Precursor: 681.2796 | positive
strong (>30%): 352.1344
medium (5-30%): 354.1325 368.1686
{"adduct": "[2M+Na]+", "formula": "C19H23NO2S", "fragments": "352.1344 C19H23NNaO2S+", "instrument": "Bruker timsTOF Pro 2", "collision_energy": "40 eV", "ccs": "257.9"}
